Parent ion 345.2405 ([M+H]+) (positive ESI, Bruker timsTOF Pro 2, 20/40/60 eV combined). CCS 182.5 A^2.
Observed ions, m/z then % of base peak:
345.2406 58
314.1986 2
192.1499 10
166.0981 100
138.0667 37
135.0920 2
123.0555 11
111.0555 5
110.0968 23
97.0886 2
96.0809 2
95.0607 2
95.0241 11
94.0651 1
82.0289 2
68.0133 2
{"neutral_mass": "344.2325", "precursor_ion": "C18H29N6O+", "fragments": "192.1499 C11H18N3+; 166.0981 C8H12N3O+; 138.0667 C6H8N3O+; 123.0555 C6H7N2O+; 111.0555 C5H7N2O+; 110.0968 C7H12N+; 95.0241 C4H3N2O+", "formula": "C18H28N6O", "rdbe": "8", "groups": "tertiary amine; aniline nitrogen; piperidine; pyrazole; pyrimidine", "smiles": "CCOc1cc(N(C)CC2CCCN(C)C2c2ccnn2C)ncn1", "name": "6-ethoxy-N-methyl-N-{[(2R,3S)-1-methyl-2-(1-methyl-1H-pyrazol-5-yl)piperidin-3-yl]methyl}pyrimidin-4-amine"}
